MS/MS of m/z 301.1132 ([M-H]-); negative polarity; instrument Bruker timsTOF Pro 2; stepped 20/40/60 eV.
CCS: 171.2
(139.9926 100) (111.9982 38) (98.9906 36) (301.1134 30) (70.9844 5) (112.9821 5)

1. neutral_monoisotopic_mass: 302.1201
2. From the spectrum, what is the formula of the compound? C15H18N4OS
3. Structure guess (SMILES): Cc1ccccc1C1CCN(C(=O)CSc2nnc[nH]2)C1
